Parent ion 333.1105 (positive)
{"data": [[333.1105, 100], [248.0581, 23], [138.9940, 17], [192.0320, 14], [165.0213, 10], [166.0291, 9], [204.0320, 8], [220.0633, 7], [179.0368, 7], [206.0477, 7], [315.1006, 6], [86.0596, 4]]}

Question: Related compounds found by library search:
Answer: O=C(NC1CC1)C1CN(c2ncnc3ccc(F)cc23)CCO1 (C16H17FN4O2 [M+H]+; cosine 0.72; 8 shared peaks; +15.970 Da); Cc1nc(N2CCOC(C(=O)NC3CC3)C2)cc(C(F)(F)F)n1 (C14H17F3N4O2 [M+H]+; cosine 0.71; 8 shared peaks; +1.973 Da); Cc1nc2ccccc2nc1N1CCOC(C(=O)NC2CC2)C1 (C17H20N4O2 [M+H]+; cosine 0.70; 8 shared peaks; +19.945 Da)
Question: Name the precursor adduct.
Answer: [M+H]+
Question: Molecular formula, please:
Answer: C16H17ClN4O2
Question: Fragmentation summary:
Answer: 248.0581 C12H11ClN3O+, 220.0633 C11H11ClN3+, 204.0320 C10H7ClN3+, 192.0320 C9H7ClN3+, 165.0213 C8H6ClN2+
Question: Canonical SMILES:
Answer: O=C(NC1CC1)C1CN(c2cnc3cc(Cl)ccc3n2)CCO1
Question: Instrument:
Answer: Orbitrap ID-X
Question: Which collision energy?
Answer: merged NCE 15/20/45/60
